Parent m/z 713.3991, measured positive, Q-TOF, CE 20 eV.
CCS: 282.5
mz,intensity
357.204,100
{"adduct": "[2M+H]+", "neutral_mass": "356.1961", "formula": "C18H24N6O2", "fragments": "357.204 C18H25N6O2+"}
